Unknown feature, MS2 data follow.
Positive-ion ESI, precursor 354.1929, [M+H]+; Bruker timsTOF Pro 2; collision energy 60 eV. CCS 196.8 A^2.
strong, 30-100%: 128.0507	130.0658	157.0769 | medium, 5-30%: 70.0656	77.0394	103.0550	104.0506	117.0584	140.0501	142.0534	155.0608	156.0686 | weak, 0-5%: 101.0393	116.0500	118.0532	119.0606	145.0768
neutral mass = 353.1852
fragments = 157.0769 C10H9N2+; 142.0534 C9H6N2+; 128.0507 C9H6N+; 104.0506 C7H6N+; 77.0394 C6H5+
diagnostic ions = 77.0394 = phenyl; 70.0656 = pyrrolinium (proline/pyrrolidine immonium)
formula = C19H23N5O2
groups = amide, urea, benzene ring, pyrrolidine, pyrazole
name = N2-cyclopropyl-N1-[(1-phenyl-1H-pyrazol-4-yl)methyl]pyrrolidine-1,2-dicarboxamide
smiles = O=C(NC1CC1)C1CCCN1C(=O)NCc1cnn(-c2ccccc2)c1
